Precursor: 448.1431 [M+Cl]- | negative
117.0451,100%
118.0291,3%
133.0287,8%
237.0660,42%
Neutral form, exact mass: 413.1739
Which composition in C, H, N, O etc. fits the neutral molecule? C25H23N3O3
Molecular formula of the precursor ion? C25H23ClN3O3-
What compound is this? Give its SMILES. c1cc(C#N)ccc1NC(=O)c1ccccc1OCC(=O)Nc1c(C)cccc1CC
Instrument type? Orbitrap ID-X
CE: NCE 60
